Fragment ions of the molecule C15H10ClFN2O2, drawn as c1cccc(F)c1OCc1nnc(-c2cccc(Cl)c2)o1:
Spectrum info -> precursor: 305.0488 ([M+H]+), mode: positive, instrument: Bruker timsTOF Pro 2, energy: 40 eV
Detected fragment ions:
138.9948 [100]; 152.0139 [46]; 194.0246 [37]; 137.0156 [35]; 111.0000 [28]; 102.0468 [14]; 103.0544 [12]
CCS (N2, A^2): 169.7
